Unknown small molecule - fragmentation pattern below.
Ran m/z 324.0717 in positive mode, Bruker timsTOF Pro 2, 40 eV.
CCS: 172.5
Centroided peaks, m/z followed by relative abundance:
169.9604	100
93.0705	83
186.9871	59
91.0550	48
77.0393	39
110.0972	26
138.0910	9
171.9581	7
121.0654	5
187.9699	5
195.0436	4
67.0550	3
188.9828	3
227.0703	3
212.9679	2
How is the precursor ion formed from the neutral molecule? [M+H]+. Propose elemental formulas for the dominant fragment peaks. 186.9871 C6H8BrN2+; 169.9604 C6H5BrN+; 93.0705 C7H9+; 91.0550 C7H7+; 77.0393 C6H5+. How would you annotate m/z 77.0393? C6H5+. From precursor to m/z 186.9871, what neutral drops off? C8H11NO. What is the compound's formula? C14H18BrN3O. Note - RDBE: 7. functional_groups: amide; primary amine; pyridine; aryl bromide. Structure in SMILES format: c1nc(CNC(=O)C2CC3CC(N)C3C2)ccc1Br. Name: rac-(1R,5R,6S)-6-amino-N-[(5-bromopyridin-2-yl)methyl]bicyclo[3.2.0]heptane-3-carboxamide.
